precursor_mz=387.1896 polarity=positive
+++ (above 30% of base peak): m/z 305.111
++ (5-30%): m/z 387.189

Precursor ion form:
[M+H]+
Exact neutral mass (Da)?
386.1817
Based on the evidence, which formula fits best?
C19H25F3N2O3
Does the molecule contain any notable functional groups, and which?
amide, alcohol, pyridine, trifluoromethyl
Which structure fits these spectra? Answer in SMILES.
O=C(c1ccnc(OC2CCCCC2)c1)N1CCCC(O)(C(F)(F)F)CC1
Molecule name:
1-[2-(cyclohexyloxy)pyridine-4-carbonyl]-4-(trifluoromethyl)azepan-4-ol
MS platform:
Bruker timsTOF Pro 2
Energy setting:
20 eV
CCS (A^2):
189.5
